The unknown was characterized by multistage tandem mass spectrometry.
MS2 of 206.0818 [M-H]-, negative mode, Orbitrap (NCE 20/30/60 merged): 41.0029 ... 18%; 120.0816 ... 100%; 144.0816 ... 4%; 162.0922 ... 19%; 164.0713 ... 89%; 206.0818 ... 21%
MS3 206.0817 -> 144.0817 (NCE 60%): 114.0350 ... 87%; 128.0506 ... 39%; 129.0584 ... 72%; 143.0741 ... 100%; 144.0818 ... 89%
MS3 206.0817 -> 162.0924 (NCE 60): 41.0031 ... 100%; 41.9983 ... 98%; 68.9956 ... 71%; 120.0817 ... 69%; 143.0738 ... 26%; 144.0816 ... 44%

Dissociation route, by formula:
C11H12NO3- -(CH2O3)-> C10H10N-
C11H12NO3- -(CO2)-> C10H12NO-
Elemental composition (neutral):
C11H13NO3
Report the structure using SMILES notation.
O=C(O)c1cc(C)cc(C)c1NC(C)=O
What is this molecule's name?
2-acetamido-3,5-dimethylbenzoic acid
